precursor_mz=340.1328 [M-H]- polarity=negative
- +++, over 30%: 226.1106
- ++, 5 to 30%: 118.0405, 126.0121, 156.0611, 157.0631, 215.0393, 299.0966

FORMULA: C16H19N7S
PRECURSOR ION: C16H18N7S-
FRAGMENTS: 299.0966 C13H13N7S-; 157.0631 C9H7N3-; 118.0405 C6H4N3-
SMILES: c1nc(Sc2nnc(C3CCNCC3)n2C2CC2)c2cc[nH]c2n1
INSTRUMENT: Bruker timsTOF Pro 2
COLLISION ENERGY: 60 eV
CCS: 190.0
